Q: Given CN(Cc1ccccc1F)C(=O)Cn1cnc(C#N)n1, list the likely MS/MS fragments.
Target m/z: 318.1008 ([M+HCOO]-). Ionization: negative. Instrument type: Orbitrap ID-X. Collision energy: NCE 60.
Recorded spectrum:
peak m/e Abund Ion
1 93.020 100 C3HN4-
2 44.998 44
3 65.014 7 C3HN2-
4 95.030 3 C6H4F-
